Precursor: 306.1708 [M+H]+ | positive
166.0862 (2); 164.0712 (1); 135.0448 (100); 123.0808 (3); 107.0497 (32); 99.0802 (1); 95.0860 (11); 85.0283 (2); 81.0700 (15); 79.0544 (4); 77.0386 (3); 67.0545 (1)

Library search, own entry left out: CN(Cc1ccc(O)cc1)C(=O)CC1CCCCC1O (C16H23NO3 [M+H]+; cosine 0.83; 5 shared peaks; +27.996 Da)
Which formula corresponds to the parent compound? C17H23NO4
Structurally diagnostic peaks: 77.0386 = phenyl
Which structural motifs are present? carboxylic acid, amide, benzene ring
SMILES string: CC1CCC(CCC(=O)N(C)Cc2ccc(C(=O)O)cc2)O1
Compound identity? 4-{[N-methyl-3-(5-methyloxolan-2-yl)propanamido]methyl}benzoic acid
Instrument: Bruker timsTOF Pro 2
Collision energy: 40 eV
Collision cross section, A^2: 177.3
